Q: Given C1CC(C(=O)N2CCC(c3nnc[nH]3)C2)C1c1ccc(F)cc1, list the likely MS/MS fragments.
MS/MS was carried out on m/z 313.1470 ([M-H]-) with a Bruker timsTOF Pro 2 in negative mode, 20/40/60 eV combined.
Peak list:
{"mzs": [94.0406, 108.0562, 135.0681, 137.0831, 191.0936, 313.1468], "intensities": [108, 367, 92, 628, 501, 999], "label": ["C4H4N3-", "C5H6N3-", "C6H7N4-", "C6H9N4-", "C9H11N4O-", "C17H18FN4O-"]}
CCS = 197.2
